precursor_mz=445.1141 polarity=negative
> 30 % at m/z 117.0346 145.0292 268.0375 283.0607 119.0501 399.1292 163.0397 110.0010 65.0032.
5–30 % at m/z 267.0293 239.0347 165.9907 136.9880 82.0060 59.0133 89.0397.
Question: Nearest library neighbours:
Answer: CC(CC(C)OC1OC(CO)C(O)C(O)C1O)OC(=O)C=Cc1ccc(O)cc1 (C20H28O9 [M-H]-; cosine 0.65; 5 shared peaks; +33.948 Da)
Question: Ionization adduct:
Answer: [M-H]-
Question: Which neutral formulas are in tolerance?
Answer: C18H33Cl2O4PS (-0.1 ppm), C22H22O10 (+0.2 ppm), C14H17F3N10O2S (+1.1 ppm); 153 CHNOPSFCl formulas within 5 ppm
Question: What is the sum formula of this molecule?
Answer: C22H22O10
Question: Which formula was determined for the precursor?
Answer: C22H21O10-
Question: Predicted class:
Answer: Flavonoids
Question: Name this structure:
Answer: Oroxylin 7-O-glucoside
Question: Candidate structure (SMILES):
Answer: COc1c(OC2OC(CO)C(O)C(O)C2O)cc2oc(-c3ccccc3)cc(=O)c2c1O
Question: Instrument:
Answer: Orbitrap ID-X, MSn scans merged into one pseudo-MS2
Question: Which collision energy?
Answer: merged NCE 20/30/40/60
